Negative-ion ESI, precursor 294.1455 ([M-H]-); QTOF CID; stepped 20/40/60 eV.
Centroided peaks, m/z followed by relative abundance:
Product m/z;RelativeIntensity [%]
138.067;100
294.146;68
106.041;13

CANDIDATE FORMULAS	C14H21N3O4 (-1.5 ppm), C15H22FN3S (+3.1 ppm), C11H22FN3O5 (-5.3 ppm); 20 CHNOPSFCl formulas within 10 ppm
FORMULA	C14H21N3O4
SMILES	COc1cc(C)nc(NCC(C(=O)O)C2CCOCC2)n1
NAME	3-[(4-methoxy-6-methylpyrimidin-2-yl)amino]-2-(oxan-4-yl)propanoic acid
